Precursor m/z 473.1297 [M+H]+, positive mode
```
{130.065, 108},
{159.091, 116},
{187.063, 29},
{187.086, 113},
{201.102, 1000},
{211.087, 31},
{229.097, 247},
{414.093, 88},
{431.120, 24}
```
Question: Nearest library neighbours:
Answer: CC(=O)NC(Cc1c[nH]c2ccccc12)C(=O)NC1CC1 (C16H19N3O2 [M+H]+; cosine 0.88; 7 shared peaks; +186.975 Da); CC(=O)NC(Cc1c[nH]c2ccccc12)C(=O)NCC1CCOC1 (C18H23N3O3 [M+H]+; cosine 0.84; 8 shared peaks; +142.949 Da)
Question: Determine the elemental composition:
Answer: C22H18F6N2O3
Question: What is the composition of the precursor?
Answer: C22H19F6N2O3+
Question: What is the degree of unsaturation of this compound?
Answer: 12
Question: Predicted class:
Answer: Carboxylic acids and derivatives / Amino acids, peptides, and analogues
Question: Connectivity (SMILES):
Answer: CC(=O)NC(Cc1c[nH]c2ccccc12)C(=O)OCc1cc(C(F)(F)F)cc(C(F)(F)F)c1
Question: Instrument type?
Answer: Orbitrap ID-X
Question: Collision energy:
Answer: NCE 20%
